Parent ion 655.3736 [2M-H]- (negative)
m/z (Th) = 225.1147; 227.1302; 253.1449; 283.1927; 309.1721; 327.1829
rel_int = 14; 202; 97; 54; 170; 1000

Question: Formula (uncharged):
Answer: C18H24N4O2
Question: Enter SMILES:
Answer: O=C(O)CCCCN1CCC(c2nc(-c3ccccc3)n[nH]2)CC1
Question: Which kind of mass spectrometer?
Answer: Bruker timsTOF Pro 2
Question: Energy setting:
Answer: 60 eV
Question: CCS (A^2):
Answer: 270.6
